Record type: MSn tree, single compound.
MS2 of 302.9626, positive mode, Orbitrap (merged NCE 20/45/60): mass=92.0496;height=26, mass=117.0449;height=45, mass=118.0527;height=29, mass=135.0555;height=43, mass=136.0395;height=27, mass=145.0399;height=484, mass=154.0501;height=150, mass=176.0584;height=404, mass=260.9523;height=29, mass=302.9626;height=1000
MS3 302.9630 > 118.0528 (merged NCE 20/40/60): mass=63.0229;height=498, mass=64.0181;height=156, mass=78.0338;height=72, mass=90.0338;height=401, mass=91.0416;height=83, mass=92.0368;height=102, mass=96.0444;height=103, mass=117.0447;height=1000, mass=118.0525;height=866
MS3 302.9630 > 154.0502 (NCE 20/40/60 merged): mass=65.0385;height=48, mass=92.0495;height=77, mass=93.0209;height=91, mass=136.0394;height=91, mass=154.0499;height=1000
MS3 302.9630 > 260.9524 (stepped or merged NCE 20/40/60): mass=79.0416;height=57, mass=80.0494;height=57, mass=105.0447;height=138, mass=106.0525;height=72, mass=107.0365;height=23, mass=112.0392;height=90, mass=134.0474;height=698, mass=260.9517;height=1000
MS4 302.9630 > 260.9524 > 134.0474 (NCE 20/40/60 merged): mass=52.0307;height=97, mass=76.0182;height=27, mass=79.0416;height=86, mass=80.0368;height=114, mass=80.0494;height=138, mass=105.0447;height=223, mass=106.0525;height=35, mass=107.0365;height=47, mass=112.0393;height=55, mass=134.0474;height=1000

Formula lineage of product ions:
C9H8IN2O2+ -(C2H2IO2)-> C7H6N2+
C9H8IN2O2+ -(C2H2O)-> C7H6IN2O+ -(I)-> C7H6N2O+
Adduct	[M+H]+
Formula	C9H7IN2O2
Smiles	COC(=O)c1ccc2ncc(I)n2c1
Name	Methyl 3-iodoimidazo[1,2-a]pyridine-6-carboxylate
